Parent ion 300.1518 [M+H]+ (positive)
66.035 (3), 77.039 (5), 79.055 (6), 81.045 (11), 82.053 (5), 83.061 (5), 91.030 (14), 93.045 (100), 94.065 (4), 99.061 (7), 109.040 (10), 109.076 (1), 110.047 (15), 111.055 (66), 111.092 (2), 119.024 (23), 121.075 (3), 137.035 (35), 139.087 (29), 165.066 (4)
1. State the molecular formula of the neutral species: C14H19F2N3O2
2. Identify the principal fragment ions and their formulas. 137.035 C6H5N2O2+; 111.055 C5H7N2O+; 93.045 C5H5N2+
3. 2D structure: FC1(F)CCCC(NC(=O)Nc2cccn(CC)c2=O)C1
4. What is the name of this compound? 1-(3,3-difluorocyclohexyl)-3-(1-ethyl-2-oxo-1,2-dihydropyridin-3-yl)urea
5. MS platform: Bruker timsTOF Pro 2
6. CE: 60 eV
7. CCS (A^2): 233.3
